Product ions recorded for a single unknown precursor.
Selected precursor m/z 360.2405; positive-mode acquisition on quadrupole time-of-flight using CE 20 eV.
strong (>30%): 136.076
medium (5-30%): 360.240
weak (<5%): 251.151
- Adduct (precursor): [M+H]+
- Which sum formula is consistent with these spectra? C19H29N5O2
- Inferred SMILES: Cc1cc(C(=O)NC2CCCCC2Cc2nn(C)c(=O)n2C)c(C)n1C
